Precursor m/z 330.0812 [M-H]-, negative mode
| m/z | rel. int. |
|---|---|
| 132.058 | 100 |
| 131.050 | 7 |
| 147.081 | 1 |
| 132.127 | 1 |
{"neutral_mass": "331.0878", "candidate_formulas": "C10H23ClN3O3PS (-0.5 ppm), C14H18FNO5S (-1.5 ppm), C17H17NO4S (+2.0 ppm), C13H16F2N3O3P (-3.8 ppm); 69 CHNOPSFCl formulas within 10 ppm", "formula": "C17H17NO4S", "fragments": "132.058 C9H8O-; 131.050 C9H7O-", "smiles": "COc1ccc(C2C(C(=O)O)CC(=O)N2Cc2ccsc2)cc1", "name": "2-(4-methoxyphenyl)-5-oxo-1-[(thiophen-3-yl)methyl]pyrrolidine-3-carboxylic acid", "instrument": "Bruker timsTOF Pro 2", "collision_energy": "40 eV", "ccs": "183.6"}
